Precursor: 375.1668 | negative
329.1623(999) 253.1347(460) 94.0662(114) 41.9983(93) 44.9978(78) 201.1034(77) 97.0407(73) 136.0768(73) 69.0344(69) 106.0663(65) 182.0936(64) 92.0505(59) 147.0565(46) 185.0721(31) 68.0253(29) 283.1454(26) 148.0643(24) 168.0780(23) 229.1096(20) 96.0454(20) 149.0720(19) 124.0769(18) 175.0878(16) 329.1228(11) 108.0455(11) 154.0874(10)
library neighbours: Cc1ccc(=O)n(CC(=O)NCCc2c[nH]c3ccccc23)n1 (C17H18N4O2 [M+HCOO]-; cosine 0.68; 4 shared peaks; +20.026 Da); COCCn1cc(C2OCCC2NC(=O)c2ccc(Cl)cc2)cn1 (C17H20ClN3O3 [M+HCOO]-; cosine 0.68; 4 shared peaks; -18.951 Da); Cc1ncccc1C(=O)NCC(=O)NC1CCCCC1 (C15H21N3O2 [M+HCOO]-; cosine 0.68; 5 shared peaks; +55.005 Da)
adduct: [M+HCOO]-
formula: C17H22N4O3
fragments: 329.1623 C17H21N4O3-, 136.0768 C8H10NO-, 41.9983 CNO-
rdbe: 9
smiles: CC(NC(=O)Cn1cc(C2(O)CCOCC2)nn1)c1ccccc1
instrument: Orbitrap ID-X, MSn scans merged into one pseudo-MS2
collision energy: NCE 15/20/40/60 merged
